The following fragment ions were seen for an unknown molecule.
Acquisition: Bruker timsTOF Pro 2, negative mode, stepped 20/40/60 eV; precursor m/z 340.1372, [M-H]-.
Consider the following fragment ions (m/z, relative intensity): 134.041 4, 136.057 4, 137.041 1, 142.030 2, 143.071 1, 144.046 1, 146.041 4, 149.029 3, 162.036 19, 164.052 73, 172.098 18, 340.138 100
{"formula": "C17H21F2NO4", "smiles": "O=C(CCc1ccc(F)cc1F)NCC(C(=O)O)C1CCOCC1"}
